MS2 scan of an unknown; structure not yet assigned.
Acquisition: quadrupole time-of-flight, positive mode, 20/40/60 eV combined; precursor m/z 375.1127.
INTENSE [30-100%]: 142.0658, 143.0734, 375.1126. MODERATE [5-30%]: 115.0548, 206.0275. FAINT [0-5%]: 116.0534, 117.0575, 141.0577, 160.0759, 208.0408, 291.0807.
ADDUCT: [M+H]+
NEUTRAL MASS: 374.1049
PRECURSOR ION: C17H19N4O4S+
FRAGMENTS: 291.0807 C14H15N2O3S+, 206.0275 C10H8NO2S+, 143.0734 C10H9N+, 142.0658 C10H8N+
FORMULA: C17H18N4O4S
RDBE: 11
GROUPS: alcohol, sulfonamide, benzene ring, pyridine, pyrrolidine
SMILES: Cc1ccc(S(=O)(=O)N2CC(O)CC2c2nc(C)no2)c2cccnc12
